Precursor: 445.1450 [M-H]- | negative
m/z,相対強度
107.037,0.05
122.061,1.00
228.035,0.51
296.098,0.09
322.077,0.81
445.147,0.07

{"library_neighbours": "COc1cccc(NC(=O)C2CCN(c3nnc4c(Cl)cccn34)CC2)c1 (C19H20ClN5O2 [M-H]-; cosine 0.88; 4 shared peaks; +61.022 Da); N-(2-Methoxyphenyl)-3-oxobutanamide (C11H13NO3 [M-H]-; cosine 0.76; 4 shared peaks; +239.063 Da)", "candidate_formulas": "C23H22N6O2S (-0.5 ppm), C19H24F6O5 (-1.2 ppm), C31H18N4 (-2.0 ppm), C28H27FS2 (-3.5 ppm); 128 CHNOPSFCl formulas within 5 ppm", "formula": "C23H22N6O2S", "smiles": "COc1cccc(NC(=O)C2CCN(c3nc4ccc(-c5cncnc5)nc4s3)CC2)c1", "name": "N-(3-METHOXYPHENYL)-1-[5-(PYRIMIDIN-5-YL)-[1,3]THIAZOLO[5,4-B]PYRIDIN-2-YL]PIPERIDINE-4-CARBOXAMIDE", "instrument": "Orbitrap ID-X", "collision_energy": "NCE 30%"}
